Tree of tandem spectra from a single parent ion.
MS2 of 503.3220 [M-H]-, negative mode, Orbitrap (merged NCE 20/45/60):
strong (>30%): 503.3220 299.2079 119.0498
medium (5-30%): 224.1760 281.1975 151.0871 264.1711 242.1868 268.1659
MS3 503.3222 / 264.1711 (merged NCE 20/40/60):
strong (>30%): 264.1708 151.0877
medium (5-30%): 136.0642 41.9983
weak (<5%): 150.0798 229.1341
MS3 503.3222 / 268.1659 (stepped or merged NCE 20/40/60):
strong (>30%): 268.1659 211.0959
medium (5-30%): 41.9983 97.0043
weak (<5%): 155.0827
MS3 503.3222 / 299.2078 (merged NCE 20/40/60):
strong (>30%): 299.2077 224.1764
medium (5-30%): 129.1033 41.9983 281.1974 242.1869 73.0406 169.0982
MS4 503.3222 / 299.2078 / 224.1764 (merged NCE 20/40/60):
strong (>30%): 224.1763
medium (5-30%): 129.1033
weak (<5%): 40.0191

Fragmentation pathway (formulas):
C27H43N4O5-, minus C13H21NO3 gives C14H22N3O2-
C27H43N4O5-, minus C14H21NO2 gives C13H22N3O3-
C27H43N4O5-, minus C13H16O2 gives C14H27N4O3-, minus C2H5NO2 gives C12H22N3O-
- Molecular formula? C27H44N4O5
- Write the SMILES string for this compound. CCCCCC(=O)NC(Cc1ccc(O)cc1)C(=O)NC(C(=O)NCCCCCC(N)=O)C(C)CC
- What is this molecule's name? dihexa
